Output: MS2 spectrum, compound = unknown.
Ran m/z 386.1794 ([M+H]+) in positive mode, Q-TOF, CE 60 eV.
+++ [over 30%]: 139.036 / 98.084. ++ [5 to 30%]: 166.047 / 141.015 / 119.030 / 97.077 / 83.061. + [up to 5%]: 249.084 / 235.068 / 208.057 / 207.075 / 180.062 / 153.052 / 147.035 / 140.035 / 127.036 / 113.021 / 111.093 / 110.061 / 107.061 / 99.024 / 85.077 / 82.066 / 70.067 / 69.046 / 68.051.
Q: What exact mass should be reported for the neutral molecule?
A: 385.1714
Q: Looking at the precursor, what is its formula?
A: C20H22F2N5O+
Q: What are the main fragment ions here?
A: 166.047 C9H6F2N+; 113.021 C6H3F2+; 98.084 C5H10N2+; 97.077 C5H9N2+; 83.061 C4H7N2+; 82.066 C5H8N+
Q: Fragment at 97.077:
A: C5H9N2+
Q: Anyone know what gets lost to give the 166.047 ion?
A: C11H16N4O
Q: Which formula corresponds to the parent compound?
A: C20H21F2N5O
Q: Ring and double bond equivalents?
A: 12
Q: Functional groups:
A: tertiary amine; benzene ring; piperazine; aryl fluoride
Q: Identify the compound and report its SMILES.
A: c1(-c2ccc(F)c(F)c2)nc(CN2CCN(CCc3cnccn3)CC2)co1
